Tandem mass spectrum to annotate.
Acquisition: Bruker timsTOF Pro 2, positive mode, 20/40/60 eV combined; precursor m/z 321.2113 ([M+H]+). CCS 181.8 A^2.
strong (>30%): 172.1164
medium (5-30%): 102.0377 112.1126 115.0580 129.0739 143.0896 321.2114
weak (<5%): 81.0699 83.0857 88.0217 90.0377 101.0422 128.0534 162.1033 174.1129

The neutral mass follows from [M+H]+ as 321.2113 - 1.0073 = 320.2040 Da.
Candidates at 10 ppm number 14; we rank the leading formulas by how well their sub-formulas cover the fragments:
C17H28N4S +1.7 ppm, 97%
C16H33ClN2S -4.0 ppm, 96%
C14H32N4S2 -8.8 ppm, 96%
On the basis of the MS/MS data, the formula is C17H28N4S (+1.7 ppm; 6 rings and double bonds).
Fragment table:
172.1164 C9H18NS+, loss of C8H11N3
143.0896 C8H15S+, loss of C9H14N4
129.0739 C7H13S+, loss of C10H16N4
115.0580 C6H11S+, loss of C11H18N4
112.1126 C7H14N+, loss of C10H15N3S
102.0377 C4H8NS+, loss of C13H21N3
83.0857 C6H11+, loss of C11H18N4S
Fragment-to-structure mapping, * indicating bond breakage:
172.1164 *CN1CCSC(CC)(CC)C1
143.0896 *CCSC(C*)(CC)CC
83.0857 *CC(*)(CC)CC
Assigned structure CCC1(CC)CN(Cc2nnc(C3CC3)n2C2CC2)CCS1; molecular formula C17H28N4S.
